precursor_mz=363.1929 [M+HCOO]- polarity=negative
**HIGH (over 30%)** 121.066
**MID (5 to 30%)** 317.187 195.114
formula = C18H26N2O3
fragments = 317.187 C18H25N2O3-, 195.114 C10H15N2O2-, 121.066 C8H9O-
smiles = O=C(NCCC(=O)NCCOc1cc(C)cc(C)c1)C1CC1C
instrument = Bruker timsTOF Pro 2
collision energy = 20 eV
ccs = 193.7
